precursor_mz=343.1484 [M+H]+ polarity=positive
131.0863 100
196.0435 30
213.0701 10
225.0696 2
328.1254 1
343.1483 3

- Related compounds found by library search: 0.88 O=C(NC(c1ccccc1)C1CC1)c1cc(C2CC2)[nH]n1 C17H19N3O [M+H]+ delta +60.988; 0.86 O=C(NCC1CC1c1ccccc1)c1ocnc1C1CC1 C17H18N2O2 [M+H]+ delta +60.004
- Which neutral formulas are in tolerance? C27H18 (+0.8 ppm), C14H25F2O5P (+1.0 ppm), C19H22N2O2S (+2.7 ppm), C15H26Cl2F2N2 (-8.7 ppm); 66 CHNOPSFCl formulas within 10 ppm
- Deduce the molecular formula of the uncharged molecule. C19H22N2O2S
- How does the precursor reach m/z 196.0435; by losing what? C10H13N
- Groups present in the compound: urea, benzene ring
- SMILES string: CS(=O)c1ccc(CNC(=O)NCc2ccc3c(c2)CCC3)cc1
- Which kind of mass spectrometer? Bruker timsTOF Pro 2
- Energy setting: 20 eV
- CCS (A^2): 185.6
